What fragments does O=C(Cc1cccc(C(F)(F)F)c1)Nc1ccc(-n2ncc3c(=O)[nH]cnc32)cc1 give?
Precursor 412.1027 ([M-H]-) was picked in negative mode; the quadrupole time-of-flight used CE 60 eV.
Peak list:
[[92.001, 0.05]  [155.049, 0.70]  [158.036, 0.06]  [159.043, 0.40]  [182.036, 1.00]  [225.065, 0.20]  [252.052, 0.44]  [342.086, 0.08]]
